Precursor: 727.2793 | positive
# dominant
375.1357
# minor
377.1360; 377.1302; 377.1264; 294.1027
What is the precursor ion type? [2M+Na]+. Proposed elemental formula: C17H24N2O4S. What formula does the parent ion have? C34H48N4NaO8S2+. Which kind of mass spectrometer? Bruker timsTOF Pro 2. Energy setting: 20 eV.
